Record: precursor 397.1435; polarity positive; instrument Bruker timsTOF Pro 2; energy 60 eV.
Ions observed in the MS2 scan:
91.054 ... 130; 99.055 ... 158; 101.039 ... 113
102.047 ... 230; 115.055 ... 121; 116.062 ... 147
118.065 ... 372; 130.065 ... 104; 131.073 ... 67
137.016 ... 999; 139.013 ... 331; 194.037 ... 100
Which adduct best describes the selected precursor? [M+H]+. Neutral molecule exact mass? 396.1353. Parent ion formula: C21H22ClN4O2+. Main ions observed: 118.065 C8H8N+; 102.047 C8H6+; 99.055 C4H7N2O+. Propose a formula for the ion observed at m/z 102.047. C8H6+. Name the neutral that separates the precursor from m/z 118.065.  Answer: C13H14ClN3O2. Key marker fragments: 91.054 = benzyl/tropylium. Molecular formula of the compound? C21H21ClN4O2. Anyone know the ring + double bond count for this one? 13. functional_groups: aniline nitrogen, urea, benzene ring, aryl chloride. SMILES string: Cc1nc(CNc2ccccc2CN2CCNC2=O)oc1-c1ccc(Cl)cc1.
